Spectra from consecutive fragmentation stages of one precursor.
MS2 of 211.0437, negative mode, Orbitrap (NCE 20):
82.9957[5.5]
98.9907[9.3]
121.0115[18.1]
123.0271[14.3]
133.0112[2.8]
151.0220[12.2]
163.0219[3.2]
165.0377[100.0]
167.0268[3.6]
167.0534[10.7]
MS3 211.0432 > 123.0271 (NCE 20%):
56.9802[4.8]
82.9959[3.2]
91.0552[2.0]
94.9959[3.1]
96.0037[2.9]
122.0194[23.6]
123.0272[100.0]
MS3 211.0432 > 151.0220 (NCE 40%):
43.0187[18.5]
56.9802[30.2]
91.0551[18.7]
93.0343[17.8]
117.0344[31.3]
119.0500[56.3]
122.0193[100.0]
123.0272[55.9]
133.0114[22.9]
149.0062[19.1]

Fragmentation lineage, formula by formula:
C10H11O3S- -(C3H4O3)-> C7H7S-
C10H11O3S- -(C2H4O2)-> C8H7OS-
Adduct	[M-H]-
Formula	C10H12O3S
Smiles	O=C(O)C1(c2cccs2)CCOCC1
